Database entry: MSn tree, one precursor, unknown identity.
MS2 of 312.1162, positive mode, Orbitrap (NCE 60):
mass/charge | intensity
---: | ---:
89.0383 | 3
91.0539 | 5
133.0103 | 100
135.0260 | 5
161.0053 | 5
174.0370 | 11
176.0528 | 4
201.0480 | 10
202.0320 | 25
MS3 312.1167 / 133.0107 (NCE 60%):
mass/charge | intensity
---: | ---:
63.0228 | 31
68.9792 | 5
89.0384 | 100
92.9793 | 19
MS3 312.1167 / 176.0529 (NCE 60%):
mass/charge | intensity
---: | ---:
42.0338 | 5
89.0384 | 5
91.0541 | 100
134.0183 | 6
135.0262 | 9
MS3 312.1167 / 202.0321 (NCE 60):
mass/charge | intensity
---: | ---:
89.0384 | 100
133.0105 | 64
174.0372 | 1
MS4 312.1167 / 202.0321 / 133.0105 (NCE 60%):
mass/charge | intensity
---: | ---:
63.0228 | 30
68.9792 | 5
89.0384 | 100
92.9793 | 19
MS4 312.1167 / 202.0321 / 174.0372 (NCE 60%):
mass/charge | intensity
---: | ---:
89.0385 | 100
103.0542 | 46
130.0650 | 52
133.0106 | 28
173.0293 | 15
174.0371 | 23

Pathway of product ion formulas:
C17H18N3OS+, minus C7H8N2O gives C10H10NS+
C17H18N3OS+, minus C6H10N2 gives C11H8NOS+, minus CO gives C10H8NS+
Ion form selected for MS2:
[M+H]+
Neutral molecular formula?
C17H17N3OS
Compound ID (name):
2-methyl-4-phenyl-N-[2-(1H-pyrrol-1-yl)ethyl]-1,3-thiazole-5-carboxamide
Report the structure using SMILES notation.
Cc1nc(-c2ccccc2)c(C(=O)NCCn2cccc2)s1
